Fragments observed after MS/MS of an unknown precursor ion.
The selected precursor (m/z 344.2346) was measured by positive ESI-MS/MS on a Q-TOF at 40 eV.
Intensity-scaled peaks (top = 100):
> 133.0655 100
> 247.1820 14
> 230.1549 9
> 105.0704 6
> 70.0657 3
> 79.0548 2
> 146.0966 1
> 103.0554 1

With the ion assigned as [M+H]+, the free molecule has mass 344.2346 - 1.0073 = 343.2273.
Tolerance 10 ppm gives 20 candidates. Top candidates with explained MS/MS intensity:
C20H29N3O2 +3.9 ppm, 100%
C15H30ClN7 +6.4 ppm, 98%
C15H27F2N7 -6.6 ppm, 100%
C13H26FN9O +8.4 ppm, 100%
Fragments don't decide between C20H29N3O2 and C15H27F2N7 here. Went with C20H29N3O2 (+3.9 ppm, RDBE 8).
Formulas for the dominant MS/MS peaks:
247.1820 C15H23N2O+, loss of C5H7NO
230.1549 C15H20NO+, loss of C5H10N2O
133.0655 C9H9O+, loss of C11H21N3O
105.0704 C8H9+, loss of C12H21N3O2
70.0657 C4H8N+, loss of C16H22N2O2; pyrrolinium (proline/pyrrolidine immonium)
Candidate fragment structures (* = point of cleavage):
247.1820 *NCC1CCCN(C(=O)c2ccc(CC)cc2)C1
230.1549 *CC1CCCN(C(=O)c2ccc(CC)cc2)C1
133.0655 *C(=O)c1ccc(CC)cc1
105.0704 *c1ccc(CC)cc1
The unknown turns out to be N-{[1-(4-ethylbenzoyl)piperidin-3-yl]methyl}pyrrolidine-2-carboxamide; its formula is C20H29N3O2 and its SMILES is CCc1ccc(C(=O)N2CCCC(CNC(=O)C3CCCN3)C2)cc1.
